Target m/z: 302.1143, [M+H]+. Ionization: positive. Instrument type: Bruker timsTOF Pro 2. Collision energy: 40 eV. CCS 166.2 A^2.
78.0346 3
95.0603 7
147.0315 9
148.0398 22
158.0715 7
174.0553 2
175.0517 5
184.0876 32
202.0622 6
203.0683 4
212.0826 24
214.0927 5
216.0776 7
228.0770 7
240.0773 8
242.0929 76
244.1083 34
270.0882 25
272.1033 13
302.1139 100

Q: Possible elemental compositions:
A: C15H15N3O4 (+2.5 ppm), C14H20ClNO4 (-3.5 ppm), C7H20ClN7O2S (-5.8 ppm); 38 CHNOPSFCl formulas within 10 ppm
Q: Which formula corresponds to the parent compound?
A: C15H15N3O4
Q: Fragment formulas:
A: 244.1083 C13H14N3O2+, 242.0929 C13H12N3O2+, 184.0876 C11H10N3+
Q: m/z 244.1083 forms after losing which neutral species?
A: C2H2O2
Q: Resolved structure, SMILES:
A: n1nc(-c2ccc3c(c2)OCO3)n2c1CCC(C(=O)OC)C2
